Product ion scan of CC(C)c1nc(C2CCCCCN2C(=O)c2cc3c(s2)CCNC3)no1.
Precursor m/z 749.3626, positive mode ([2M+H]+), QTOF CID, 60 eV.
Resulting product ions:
98.096;2, 123.092;2, 137.007;13, 166.033;100, 234.095;6, 236.139;7, 263.122;7
